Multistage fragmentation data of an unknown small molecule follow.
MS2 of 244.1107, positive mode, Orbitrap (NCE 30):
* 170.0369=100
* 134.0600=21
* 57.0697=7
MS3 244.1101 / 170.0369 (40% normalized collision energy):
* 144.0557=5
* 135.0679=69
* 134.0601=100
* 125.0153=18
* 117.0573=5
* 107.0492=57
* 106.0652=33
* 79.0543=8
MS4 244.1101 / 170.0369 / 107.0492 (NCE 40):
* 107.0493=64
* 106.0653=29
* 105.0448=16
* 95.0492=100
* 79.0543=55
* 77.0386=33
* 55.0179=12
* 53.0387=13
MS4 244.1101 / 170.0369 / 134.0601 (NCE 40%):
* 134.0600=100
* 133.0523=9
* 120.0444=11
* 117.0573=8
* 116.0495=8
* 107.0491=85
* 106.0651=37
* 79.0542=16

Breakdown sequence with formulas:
C12H19ClNO2+, minus C4H10O gives C8H9ClNO+, minus CH2ClN gives C7H7O+
C12H19ClNO2+, minus C4H10O gives C8H9ClNO+, minus ClH gives C8H8NO+
Q: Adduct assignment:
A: [M+H]+
Q: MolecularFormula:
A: C12H18ClNO2
Q: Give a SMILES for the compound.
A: CC(C)(C)NCC(O)c1ccc(O)cc1Cl
Q: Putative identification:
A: Hoku-81
